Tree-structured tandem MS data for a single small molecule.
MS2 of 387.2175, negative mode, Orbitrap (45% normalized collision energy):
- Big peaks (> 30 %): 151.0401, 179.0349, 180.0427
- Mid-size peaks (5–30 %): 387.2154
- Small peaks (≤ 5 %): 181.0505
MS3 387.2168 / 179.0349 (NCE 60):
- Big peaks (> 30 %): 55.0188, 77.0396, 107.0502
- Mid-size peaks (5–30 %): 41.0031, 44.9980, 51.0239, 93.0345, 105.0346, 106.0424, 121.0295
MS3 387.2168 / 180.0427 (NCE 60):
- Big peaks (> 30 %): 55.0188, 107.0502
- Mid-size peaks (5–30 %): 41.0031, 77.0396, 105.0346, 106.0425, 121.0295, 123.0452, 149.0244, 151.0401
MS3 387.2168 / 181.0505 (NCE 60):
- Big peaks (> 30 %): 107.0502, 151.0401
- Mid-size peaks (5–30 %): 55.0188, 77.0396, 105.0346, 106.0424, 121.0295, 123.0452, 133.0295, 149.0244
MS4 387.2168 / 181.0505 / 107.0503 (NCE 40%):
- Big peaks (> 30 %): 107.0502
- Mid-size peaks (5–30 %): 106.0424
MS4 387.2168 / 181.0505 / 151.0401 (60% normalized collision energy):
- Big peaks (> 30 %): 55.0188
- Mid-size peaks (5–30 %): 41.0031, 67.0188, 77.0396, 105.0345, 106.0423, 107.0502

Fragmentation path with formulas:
C23H31O5-, minus C14H24O gives C9H7O4-
C23H31O5-, minus C14H23O gives C9H8O4-
C23H31O5-, minus C14H22O gives C9H9O4-, minus C2H2O3 gives C7H7O-
C23H31O5-, minus C14H22O gives C9H9O4-, minus CH2O gives C8H7O3-
Q: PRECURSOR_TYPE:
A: [M-H]-
Q: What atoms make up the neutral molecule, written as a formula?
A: C23H32O5
Q: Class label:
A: Organooxygen compounds / Carbonyl compounds
Q: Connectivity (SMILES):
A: CC1CCC2C(=CCC(O)C2(C)C)C1(C)Cc1c(O)cc(CO)c(C=O)c1O
Q: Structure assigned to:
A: Myrothecisin D
